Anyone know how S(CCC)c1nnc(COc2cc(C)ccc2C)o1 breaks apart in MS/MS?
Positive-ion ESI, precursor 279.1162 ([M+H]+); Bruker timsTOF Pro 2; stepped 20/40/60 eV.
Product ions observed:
(105.070, 67)
(116.004, 53)
(123.081, 44)
(135.081, 100)
(158.051, 52)
(160.076, 84)
(237.070, 41)
(279.117, 69)
